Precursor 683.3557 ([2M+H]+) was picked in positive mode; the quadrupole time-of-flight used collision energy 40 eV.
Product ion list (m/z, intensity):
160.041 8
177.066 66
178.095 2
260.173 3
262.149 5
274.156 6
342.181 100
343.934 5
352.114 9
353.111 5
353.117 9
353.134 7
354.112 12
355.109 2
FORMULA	C19H23N3O3
RDBE	10
SMILES	NC(=O)NCc1ccc(C(=O)N(Cc2ccco2)C2CCCC2)cc1
